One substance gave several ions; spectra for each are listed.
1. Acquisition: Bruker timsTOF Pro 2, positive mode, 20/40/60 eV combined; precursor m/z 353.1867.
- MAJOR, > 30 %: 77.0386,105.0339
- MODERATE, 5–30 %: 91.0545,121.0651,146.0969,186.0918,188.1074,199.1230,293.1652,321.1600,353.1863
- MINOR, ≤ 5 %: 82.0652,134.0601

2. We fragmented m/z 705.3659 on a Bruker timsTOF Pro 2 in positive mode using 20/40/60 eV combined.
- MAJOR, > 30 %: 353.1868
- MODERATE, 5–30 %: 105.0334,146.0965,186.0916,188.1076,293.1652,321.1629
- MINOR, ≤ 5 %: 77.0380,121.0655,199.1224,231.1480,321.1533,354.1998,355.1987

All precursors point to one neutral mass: 352.1794 from 353.1867 as [M+H]+; 352.1793 from 705.3659 as [2M+H]+.
1. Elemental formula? C21H24N2O3
2. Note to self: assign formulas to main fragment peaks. from the [M+H]+ precursor, 188.1074 C12H14NO+; 186.0918 C12H12NO+; 146.0969 C10H12N+; 105.0339 C7H5O+; 77.0386 C6H5+
3. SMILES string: COC(C(=O)NC1CCN(C(=O)c2ccccc2)CC1)c1ccccc1
